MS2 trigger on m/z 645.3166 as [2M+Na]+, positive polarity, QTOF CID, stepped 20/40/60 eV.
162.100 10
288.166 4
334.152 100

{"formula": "C18H21N3O2", "fragments": "334.152 C18H21N3NaO2+", "smiles": "Cc1ccccc1CCNC(=O)Cn1nc(C2CC2)ccc1=O"}
